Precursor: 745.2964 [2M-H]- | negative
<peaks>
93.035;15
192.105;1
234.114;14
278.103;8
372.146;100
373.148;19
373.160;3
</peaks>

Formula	C20H23NO6
Fragments	372.146 C20H22NO6-, 278.103 C14H16NO5-, 234.114 C13H16NO3-, 93.035 C6H5O-
Name	2-{1-[5-methyl-4-(phenoxymethyl)furan-2-yl]-N-(oxan-4-yl)formamido}acetic acid
Smiles	Cc1oc(C(=O)N(CC(=O)O)C2CCOCC2)cc1COc1ccccc1
Instrument	Bruker timsTOF Pro 2
Collision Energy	40 eV
Ccs	270.6
